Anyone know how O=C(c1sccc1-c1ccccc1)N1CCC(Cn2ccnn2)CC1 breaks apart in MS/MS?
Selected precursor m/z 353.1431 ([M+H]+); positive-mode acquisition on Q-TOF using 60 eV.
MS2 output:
115.0545 100
159.0268 25 C10H7S+
187.0219 21 C11H7OS+
